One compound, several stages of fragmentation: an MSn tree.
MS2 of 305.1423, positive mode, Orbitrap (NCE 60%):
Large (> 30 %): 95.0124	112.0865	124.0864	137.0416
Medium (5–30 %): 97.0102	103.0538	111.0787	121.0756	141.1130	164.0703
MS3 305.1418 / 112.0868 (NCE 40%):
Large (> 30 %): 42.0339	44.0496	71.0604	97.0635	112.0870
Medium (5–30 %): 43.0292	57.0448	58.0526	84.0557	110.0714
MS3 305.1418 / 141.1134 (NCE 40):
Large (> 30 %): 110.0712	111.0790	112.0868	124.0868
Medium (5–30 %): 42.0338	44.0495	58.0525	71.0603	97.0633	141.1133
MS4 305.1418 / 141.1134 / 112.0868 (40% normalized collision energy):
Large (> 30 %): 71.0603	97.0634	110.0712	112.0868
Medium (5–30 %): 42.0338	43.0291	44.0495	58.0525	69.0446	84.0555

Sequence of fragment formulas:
C15H21N4OS+, minus C10H11NOS gives C5H10N3+
C15H21N4OS+, minus C9H8OS gives C6H13N4+, minus CH3N gives C5H10N3+
Q: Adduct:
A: [M+H]+
Q: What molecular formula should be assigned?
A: C15H20N4OS
Q: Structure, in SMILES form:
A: C(C)(CNC(=O)C1CCCc2sccc21)c1nncn1C
